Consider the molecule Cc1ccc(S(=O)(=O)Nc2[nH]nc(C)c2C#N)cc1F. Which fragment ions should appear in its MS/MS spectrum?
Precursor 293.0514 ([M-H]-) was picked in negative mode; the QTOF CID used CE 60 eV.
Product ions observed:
89.0400	999	C7H5-
109.0466	821	C7H6F-
120.0441	34
121.0520	115	C5H5N4-
125.0416	90
173.0063	23
Ion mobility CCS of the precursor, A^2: 163.1
